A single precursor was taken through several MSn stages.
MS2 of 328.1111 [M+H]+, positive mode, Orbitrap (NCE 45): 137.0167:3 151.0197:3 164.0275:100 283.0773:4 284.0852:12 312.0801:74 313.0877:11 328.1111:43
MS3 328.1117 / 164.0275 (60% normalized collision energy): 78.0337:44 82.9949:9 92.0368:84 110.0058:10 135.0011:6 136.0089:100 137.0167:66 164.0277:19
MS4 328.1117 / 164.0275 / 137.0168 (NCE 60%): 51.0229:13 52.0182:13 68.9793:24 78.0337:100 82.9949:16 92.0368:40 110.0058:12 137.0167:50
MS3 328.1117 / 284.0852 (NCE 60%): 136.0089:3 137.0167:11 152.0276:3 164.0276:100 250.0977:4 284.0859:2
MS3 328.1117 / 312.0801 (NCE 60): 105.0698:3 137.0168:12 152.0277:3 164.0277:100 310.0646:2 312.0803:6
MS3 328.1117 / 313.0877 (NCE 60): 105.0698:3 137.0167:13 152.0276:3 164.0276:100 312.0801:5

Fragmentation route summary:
C17H18N3O2S+, minus C10H12O2 gives C7H6N3S+, minus CHN gives C6H5N2S+
C17H18N3O2S+, minus C2H4O gives C15H14N3OS+
C17H18N3O2S+, minus CH4 gives C16H14N3O2S+
C17H18N3O2S+, minus CH3 gives C16H15N3O2S+
Best-fit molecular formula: C17H17N3O2S. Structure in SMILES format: c1c2c(cc(OC)c1OC)CCN(c1nc3cnccc3s1)C2.
